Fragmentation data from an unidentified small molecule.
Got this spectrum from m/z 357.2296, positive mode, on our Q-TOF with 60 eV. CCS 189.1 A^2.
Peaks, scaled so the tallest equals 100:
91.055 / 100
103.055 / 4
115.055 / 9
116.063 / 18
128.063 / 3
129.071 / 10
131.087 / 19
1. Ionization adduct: [M+H]+
2. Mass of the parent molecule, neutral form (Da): 356.2212
3. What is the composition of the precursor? C20H29N4O2+
4. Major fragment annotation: 131.087 C10H11+, 116.063 C9H8+, 91.055 C7H7+
5. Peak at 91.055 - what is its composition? C7H7+
6. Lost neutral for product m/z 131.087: C10H18N4O2
7. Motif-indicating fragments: 91.055 = benzyl/tropylium
8. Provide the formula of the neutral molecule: C20H28N4O2
9. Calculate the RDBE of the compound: 9
10. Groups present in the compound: urea; benzene ring
11. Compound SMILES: CC(C)(C)c1nc(C(C)(C)NC(=O)NC(c2ccccc2)C2CC2)no1
